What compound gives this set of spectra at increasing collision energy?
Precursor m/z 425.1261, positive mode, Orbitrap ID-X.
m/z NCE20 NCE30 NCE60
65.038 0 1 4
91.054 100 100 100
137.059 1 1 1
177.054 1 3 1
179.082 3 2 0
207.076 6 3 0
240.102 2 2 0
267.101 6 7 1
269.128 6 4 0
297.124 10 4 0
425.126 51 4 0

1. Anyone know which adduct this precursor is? [M+H]+
2. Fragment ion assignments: 91.054 C7H7+
3. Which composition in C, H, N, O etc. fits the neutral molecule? C23H21ClN2O4
4. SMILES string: COc1cccc(C=NNC(=O)COc2ccc(Cl)cc2)c1OCc1ccccc1
